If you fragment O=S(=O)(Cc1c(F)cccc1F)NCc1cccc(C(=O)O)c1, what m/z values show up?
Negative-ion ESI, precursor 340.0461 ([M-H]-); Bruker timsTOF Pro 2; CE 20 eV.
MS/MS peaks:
127.0361	5
184.9954	9
186.0034	17
212.0878	100
228.0832	7
232.0942	2
256.0786	50
272.0734	54
320.0406	37
340.0468	16
Ion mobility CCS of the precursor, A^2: 168.6
